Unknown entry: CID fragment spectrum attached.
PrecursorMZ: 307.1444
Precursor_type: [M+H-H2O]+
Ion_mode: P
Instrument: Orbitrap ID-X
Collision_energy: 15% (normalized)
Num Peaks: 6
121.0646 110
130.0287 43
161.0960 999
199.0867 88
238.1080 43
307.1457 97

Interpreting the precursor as [M+H-H2O]+ gives M = 307.1444 + 17.0033, i.e. 324.1477 Da.
Candidates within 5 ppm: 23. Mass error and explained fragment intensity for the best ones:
C19H20N2O3 +0.9 ppm, 97%
C16H21FN2O4 -2.6 ppm, 97%
C13H21N6O2P +4.1 ppm, 97%
Tie-break: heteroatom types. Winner C19H20N2O3 (+0.9 ppm, RDBE 11); runner-up C16H21FN2O4 needs more element kinds.
Main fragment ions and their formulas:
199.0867 C12H11N2O+, loss of C7H8O
161.0960 C11H13O+, loss of C8H6N2O
130.0287 C8H4NO+, loss of C11H15NO
121.0646 C8H9O+, loss of C11H10N2O; methoxybenzyl
Structural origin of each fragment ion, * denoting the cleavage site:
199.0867 *CC(*)(C)CNC(=O)c1cccc(C#N)c1
161.0960 *CC(*)(C)Cc1ccc(OC)cc1
130.0287 *C(=O)c1cccc(C#N)c1
121.0646 *Cc1ccc(OC)cc1
Compound: COc1ccc(CC(C)(O)CNC(=O)c2cccc(C#N)c2)cc1; Formula: C19H20N2O3
